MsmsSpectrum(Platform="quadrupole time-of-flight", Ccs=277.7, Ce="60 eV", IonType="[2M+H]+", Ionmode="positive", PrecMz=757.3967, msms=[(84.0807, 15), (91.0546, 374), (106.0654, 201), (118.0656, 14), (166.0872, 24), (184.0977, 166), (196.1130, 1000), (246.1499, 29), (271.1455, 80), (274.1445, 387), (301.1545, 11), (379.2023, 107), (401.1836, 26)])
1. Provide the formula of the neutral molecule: C23H26N2O3
2. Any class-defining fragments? 91.0546 = benzyl/tropylium
3. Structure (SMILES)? O=C(C1CC(=O)N(c2ccccc2)C1)N1CCC(OCc2ccccc2)CC1
